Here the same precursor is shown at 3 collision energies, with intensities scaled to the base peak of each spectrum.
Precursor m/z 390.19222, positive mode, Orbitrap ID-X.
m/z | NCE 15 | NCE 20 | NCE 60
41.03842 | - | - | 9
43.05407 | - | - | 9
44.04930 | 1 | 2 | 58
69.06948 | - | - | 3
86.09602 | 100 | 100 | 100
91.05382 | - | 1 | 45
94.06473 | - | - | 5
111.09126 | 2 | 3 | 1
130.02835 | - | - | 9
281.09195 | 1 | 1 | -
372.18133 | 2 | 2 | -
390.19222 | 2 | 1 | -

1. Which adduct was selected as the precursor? [M+H]+
2. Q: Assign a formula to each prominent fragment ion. 91.05382 C7H7+; 86.09602 C5H12N+; 44.04930 C2H6N+
3. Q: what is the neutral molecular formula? C22H23N5O2
4. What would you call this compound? 4-[3-(1-amino-3-methylbutyl)-1,2,4-oxadiazol-5-yl]-2-benzyl-1,2-dihydrophthalazin-1-one
5. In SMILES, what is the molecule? CC(C)CC(N)c1noc(-c2nn(Cc3ccccc3)c(=O)c3ccccc23)n1
